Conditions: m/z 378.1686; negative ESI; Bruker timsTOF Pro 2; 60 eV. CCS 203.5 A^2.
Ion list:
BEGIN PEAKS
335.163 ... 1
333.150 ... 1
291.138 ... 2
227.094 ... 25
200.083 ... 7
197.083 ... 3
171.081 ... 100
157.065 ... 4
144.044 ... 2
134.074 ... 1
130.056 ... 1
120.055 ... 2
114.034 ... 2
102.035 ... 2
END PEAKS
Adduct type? [M-H]-. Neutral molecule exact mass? 379.1757. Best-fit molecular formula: C19H21N7O2. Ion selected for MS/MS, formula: C19H20N7O2-. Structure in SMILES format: CCc1nc(-c2ccc(C(=O)N3CCc4c(cnn4C)C3C(N)=O)cc2)n[nH]1.
